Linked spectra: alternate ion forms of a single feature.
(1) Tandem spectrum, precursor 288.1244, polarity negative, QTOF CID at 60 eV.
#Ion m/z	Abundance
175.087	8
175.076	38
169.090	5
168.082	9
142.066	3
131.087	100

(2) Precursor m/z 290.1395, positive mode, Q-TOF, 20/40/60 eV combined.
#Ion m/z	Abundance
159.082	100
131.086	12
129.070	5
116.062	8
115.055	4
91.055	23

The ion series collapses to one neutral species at 289.1317 from 288.1244 as [M-H]-; 289.1322 from 290.1395 as [M+H]+.
1. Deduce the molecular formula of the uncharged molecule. C16H19NO4
2. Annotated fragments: from the [M+H]+ precursor, 159.082 C11H11O+, 131.086 C10H11+, 129.070 C10H9+, 116.062 C9H8+, 91.055 C7H7+
3. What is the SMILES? C(=O)(O)C1COCCN1C(=O)c1ccc2c(c1)CCCC2
